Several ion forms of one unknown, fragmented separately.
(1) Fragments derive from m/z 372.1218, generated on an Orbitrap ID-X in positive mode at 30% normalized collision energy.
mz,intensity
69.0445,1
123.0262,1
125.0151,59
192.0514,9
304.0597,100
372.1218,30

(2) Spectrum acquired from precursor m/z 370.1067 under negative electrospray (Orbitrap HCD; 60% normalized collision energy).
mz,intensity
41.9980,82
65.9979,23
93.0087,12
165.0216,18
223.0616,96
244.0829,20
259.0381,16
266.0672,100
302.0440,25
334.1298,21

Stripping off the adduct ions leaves 371.1145 from 372.1218 as [M+H]+; 371.1140 from 370.1067 as [M-H]-.
Question: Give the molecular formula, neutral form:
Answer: C18H18ClN5O2
Question: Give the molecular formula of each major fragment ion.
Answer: from the [M+H]+ precursor, 304.0597 C13H11ClN5O2+, 192.0514 C7H6N5O2+, 125.0151 C7H6Cl+
Question: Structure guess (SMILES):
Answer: O=c1[nH]c2nc(NCc3ccccc3Cl)ncc2c(=O)n1C1CCCC1
